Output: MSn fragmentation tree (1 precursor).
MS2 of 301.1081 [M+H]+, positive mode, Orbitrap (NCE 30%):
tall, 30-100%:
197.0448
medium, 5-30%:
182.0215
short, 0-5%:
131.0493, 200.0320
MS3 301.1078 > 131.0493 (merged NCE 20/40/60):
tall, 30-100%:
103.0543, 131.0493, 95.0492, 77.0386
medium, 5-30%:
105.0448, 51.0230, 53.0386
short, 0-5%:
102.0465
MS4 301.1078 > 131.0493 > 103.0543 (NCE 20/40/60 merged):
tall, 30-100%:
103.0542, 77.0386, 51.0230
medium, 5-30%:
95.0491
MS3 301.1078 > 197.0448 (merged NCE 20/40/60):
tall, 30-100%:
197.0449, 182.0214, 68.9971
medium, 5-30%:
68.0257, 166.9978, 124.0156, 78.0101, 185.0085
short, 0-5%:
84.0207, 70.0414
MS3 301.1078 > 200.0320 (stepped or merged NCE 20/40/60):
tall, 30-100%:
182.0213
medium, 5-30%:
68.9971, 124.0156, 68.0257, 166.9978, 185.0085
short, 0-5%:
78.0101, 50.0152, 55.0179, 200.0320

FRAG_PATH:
C17H17O5+ -(C8H10O4)-> C9H7O+ -(CO)-> C8H7+
C17H17O5+ -(C8H8)-> C9H9O5+
Anyone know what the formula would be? C17H16O5
Any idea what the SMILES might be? COc1cc(O)c(O)c(OC)c1C(=O)C=Cc1ccccc1
